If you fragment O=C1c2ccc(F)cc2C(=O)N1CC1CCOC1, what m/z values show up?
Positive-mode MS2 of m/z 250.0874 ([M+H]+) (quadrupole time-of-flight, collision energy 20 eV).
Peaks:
mz_array <- c(67.0546, 85.0651, 148.0200, 166.0302, 178.0303, 214.0668, 220.0775, 232.0773, 250.0881)
intensity_array <- c(0.02, 0.12, 0.04, 0.19, 1.00, 0.04, 0.15, 0.14, 0.17)
label <- c("C5H7+", "C5H9O+", "C8H3FNO+", "C8H5FNO2+", "C9H5FNO2+", "C13H9FNO+", "C12H11FNO2+", "C13H11FNO2+", "C13H13FNO3+")
